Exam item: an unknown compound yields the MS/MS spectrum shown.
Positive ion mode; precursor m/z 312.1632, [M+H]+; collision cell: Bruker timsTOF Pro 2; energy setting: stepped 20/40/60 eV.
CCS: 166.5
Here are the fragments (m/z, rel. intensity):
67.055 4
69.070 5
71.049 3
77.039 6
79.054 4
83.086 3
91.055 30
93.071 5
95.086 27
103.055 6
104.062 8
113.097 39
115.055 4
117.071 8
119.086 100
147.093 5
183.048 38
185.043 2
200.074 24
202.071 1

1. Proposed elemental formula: C16H25NO3S
2. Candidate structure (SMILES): Cc1cc(C)c(S(=O)(=O)NC(C)C2CCOCC2)c(C)c1
3. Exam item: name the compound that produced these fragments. 2,4,6-trimethyl-N-[1-(oxan-4-yl)ethyl]benzene-1-sulfonamide
